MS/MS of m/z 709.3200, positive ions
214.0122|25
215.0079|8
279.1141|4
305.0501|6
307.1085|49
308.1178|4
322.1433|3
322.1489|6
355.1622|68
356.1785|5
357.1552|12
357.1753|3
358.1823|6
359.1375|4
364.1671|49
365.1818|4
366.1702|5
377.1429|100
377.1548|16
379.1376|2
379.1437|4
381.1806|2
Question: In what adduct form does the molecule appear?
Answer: [2M+H]+
Question: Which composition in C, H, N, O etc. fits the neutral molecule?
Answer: C16H26N4OS2
Question: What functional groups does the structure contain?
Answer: amide, thioether
Question: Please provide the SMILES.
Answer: C1CC1Nc1nnc(SCC(=O)N(C(C)C)C2CCCCC2)s1
Question: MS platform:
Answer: Bruker timsTOF Pro 2
Question: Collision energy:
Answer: stepped 20/40/60 eV
Question: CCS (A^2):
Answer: 259.4
